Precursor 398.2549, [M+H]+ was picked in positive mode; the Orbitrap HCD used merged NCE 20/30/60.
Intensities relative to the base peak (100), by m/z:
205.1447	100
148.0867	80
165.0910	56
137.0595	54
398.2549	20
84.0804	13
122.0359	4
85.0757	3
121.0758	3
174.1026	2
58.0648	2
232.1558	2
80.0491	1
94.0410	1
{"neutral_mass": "397.2478", "precursor_ion": "C22H32N5O2+", "fragments": "205.1447 C11H17N4+; 165.0910 C10H13O2+; 148.0867 C8H10N3+", "formula": "C22H31N5O2", "rdbe": "10", "class": "Diazinanes / Piperazines", "groups": "methoxy; tertiary amine; aniline nitrogen; benzene ring; piperazine; pyrimidine", "smiles": "CCOc1ccc(CN2CCc3nc(N4CCN(C)CC4)ncc3C2)cc1OC", "name": "1-{6-[(4-ETHOXY-3-METHOXYPHENYL)METHYL]-5H,6H,7H,8H-PYRIDO[4,3-D]PYRIMIDIN-2-YL}-4-METHYLPIPERAZINE"}
